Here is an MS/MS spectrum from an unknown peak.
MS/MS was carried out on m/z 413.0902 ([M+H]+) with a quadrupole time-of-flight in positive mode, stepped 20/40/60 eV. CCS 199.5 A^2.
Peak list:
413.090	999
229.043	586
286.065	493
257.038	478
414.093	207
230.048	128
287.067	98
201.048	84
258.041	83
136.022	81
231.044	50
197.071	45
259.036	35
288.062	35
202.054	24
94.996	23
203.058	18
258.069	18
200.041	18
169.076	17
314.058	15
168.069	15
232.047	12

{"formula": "C17H15F3N4O3S", "name": "2-{[2-(furan-2-yl)-4,5-dimethylthieno[2,3-d]pyrimidin-6-yl]formamido}-N-(2,2,2-trifluoroethyl)acetamide", "smiles": "C(=O)(CNC(=O)c1sc2nc(-c3ccco3)nc(C)c2c1C)NCC(F)(F)F"}
